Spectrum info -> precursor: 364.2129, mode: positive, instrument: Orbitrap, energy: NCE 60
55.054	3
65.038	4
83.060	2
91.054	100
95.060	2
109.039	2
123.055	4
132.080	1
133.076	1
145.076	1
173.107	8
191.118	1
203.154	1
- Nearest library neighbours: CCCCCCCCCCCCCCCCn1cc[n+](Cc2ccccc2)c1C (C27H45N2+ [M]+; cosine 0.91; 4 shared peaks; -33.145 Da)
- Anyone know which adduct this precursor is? [M+H]+
- Neutral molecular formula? C21H25N5O
- Major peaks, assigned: 173.107 C11H13N2+, 123.055 C6H7N2O+, 91.054 C7H7+
- Substructure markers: 91.054 = benzyl/tropylium
- Proposed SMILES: C1CCCC(c2nn(C)cc2C(=O)Nc2cnn(Cc3ccccc3)c2)C1
